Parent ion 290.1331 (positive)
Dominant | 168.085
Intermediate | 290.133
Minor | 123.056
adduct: [M+H]+
neutral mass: 289.1249
formula: C15H19N3OS
smiles: c1ccc(C(=O)NC(C)c2nc(C(C)(C)C)cs2)nc1
instrument: Bruker timsTOF Pro 2
collision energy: 20 eV
